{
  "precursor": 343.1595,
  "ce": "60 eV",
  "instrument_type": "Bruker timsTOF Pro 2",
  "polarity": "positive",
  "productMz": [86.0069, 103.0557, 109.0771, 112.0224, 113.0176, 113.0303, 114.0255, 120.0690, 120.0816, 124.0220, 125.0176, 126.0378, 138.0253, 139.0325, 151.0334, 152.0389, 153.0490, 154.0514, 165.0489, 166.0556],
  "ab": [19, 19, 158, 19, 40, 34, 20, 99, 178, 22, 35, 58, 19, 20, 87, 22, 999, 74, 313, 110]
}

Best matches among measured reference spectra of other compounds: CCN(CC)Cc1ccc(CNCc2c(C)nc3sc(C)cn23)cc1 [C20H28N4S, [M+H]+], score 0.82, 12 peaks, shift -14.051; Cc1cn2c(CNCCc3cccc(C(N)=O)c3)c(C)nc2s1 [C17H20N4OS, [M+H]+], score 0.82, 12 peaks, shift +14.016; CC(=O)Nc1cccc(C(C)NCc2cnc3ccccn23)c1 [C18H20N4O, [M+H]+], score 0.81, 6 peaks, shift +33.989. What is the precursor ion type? [M+H]+. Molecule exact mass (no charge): 342.1514. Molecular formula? C18H22N4OS. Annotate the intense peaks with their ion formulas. 165.0489 C8H9N2S+, 153.0490 C7H9N2S+, 151.0334 C7H7N2S+, 120.0816 C8H10N+. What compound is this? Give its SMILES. CC(=O)Nc1ccc(CCNCc2c(C)nc3sc(C)cn23)cc1.
